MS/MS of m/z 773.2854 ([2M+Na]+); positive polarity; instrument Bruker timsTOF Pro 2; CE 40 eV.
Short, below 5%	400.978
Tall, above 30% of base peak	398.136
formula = C18H22ClN5O2
precursor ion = C36H44Cl2N10NaO4+
